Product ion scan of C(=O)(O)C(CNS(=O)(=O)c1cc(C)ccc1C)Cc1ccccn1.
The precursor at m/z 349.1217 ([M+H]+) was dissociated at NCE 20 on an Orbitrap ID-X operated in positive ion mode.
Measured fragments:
146.0600 100
349.1216 91
134.0600 54
164.0706 52
331.1113 28
